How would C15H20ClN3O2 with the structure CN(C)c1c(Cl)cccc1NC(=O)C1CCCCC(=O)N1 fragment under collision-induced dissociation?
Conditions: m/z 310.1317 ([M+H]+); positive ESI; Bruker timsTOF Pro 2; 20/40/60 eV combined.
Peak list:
M/Z	int (%)
84.0812	9
98.0969	5
112.0763	22
141.0222	6
156.0458	20
171.0692	42
292.1223	8
310.1324	100
Ion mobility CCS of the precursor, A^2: 170.4
